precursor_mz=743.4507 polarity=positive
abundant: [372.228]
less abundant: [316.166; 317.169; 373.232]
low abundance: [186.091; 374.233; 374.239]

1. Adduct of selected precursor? [2M+H]+
2. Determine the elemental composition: C21H29N3O3
3. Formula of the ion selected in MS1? C42H59N6O6+
4. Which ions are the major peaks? 372.228 C21H30N3O3+, 316.166 C17H22N3O3+
5. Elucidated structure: CCCn1cc(C(=O)N2CCN(C(=O)OC(C)(C)C)CC2)c2ccccc21
6. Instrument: Bruker timsTOF Pro 2
7. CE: 20 eV
8. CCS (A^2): 291.5
